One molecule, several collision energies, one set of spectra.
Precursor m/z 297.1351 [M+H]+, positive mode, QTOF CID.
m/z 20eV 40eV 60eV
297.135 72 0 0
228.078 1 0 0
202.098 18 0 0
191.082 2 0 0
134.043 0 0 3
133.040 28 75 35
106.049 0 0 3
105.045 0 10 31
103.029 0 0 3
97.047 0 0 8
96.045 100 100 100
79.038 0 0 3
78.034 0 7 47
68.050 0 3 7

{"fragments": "202.098 C11H12N3O+; 133.040 C7H5N2O+; 105.045 C6H5N2+; 96.045 C5H6NO+; 78.034 C5H4N+", "formula": "C16H16N4O2", "smiles": "c1(OC2CCN(C(=O)c3cc(C#N)cn3C)C2)cccnc1"}
